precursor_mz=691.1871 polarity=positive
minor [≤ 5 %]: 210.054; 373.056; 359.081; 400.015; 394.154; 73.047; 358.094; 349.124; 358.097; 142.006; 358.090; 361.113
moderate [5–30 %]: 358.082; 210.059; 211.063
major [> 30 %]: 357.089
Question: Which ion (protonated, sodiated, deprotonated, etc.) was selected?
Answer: [2M+Na]+
Question: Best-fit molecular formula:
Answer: C16H18N2O4S
Question: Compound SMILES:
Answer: O=C(NCc1ccco1)C1CCCN1S(=O)(=O)c1ccccc1
Question: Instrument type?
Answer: Bruker timsTOF Pro 2
Question: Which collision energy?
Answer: 60 eV
Question: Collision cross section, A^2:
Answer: 251.0
